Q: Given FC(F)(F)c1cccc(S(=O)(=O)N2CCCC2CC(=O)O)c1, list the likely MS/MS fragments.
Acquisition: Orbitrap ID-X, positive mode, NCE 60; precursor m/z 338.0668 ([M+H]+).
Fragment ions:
s over 30%: [145.0254	163.0360	173.0316]
m 5 to 30%: [143.0298	208.9876]
